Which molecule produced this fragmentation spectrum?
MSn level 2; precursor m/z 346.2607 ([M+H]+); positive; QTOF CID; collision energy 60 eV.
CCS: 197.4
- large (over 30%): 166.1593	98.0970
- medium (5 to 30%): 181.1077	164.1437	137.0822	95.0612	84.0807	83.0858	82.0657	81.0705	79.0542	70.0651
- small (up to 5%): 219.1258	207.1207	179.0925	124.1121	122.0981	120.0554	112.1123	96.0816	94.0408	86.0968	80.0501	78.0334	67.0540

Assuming [M+H]+, subtracting the adduct gives 346.2607 - 1.0073 = 345.2534 Da for the neutral.
For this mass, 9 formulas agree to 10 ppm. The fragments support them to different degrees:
C19H31N5O +1.6 ppm, 85%
C16H32FN5O2 -1.7 ppm, 81%
C17H36N3O2P -3.2 ppm, 83%
Tie-break: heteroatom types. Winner C19H31N5O (+1.6 ppm, RDBE 7); runner-up C17H36N3O2P needs more element kinds.
Identify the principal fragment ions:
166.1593 C11H20N+, loss of C8H12N4O
137.0822 C6H9N4+, loss of C13H23NO
98.0970 C6H12N+, loss of C13H20N4O
84.0807 C5H10N+, loss of C14H22N4O; tetrahydropyridinium (piperidine type)
83.0858 C6H11+, loss of C13H21N5O
Product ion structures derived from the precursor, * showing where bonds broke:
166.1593 *C1CCN(CC2CCCC2)CC1
84.0807 *C1CCN(*)CC1
83.0858 *CC1CCCC1
Our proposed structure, c1cc(NC2CCN(CC3CCCC3)CC2)nc(N2CCOCC2)n1, matches the formula C19H31N5O.
